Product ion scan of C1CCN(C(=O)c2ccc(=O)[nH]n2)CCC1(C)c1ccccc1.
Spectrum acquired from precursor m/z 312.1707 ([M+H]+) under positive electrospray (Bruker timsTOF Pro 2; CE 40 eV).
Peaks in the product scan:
<mz_array>67.0290 67.0542 79.0545 91.0546 95.0244 95.0857 103.0548 105.0702 112.1125 117.0703 123.0192 131.0860 145.1014 152.0457 190.1590 312.1715</mz_array>
<intensity_array>4 3 3 22 27 12 3 52 3 19 100 23 8 26 14 6</intensity_array>
CCS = 169.0
